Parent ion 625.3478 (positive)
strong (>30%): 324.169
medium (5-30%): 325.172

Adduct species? [2M+Na]+
What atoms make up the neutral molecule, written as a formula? C17H23N3O2
Annotate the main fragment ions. 324.169 C17H23N3NaO2+
MS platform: Bruker timsTOF Pro 2
Which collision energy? 20/40/60 eV combined
Collision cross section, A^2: 245.8
